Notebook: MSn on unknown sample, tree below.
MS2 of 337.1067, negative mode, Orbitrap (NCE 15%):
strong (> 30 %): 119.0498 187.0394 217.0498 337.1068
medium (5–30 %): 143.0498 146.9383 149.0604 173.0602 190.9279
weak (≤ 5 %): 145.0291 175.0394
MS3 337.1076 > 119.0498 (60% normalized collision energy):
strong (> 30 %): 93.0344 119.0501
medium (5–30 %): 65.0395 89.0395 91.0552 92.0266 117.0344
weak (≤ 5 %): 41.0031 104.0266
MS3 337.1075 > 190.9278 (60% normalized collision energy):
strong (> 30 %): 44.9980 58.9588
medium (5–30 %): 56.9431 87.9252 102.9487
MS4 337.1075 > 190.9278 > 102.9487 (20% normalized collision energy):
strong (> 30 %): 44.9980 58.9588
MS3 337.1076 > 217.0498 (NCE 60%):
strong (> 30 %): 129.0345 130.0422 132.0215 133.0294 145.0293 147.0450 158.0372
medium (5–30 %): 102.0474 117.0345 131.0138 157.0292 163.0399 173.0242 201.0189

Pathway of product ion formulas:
C20H17O5- -(C12H10O4)-> C8H7O-
C20H17O5- -(C8H8O)-> C12H9O4-
Precursor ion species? [M-H]-
Which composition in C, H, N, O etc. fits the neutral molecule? C20H18O5
Class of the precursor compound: Phenylpropanoids and polyketides > Diarylheptanoids > Linear diarylheptanoids
Structure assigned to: Demethoxycurcumin
Structural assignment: COc1cc(C=CC(=O)CC(=O)C=Cc2ccc(O)cc2)ccc1O
Give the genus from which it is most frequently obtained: Curcuma
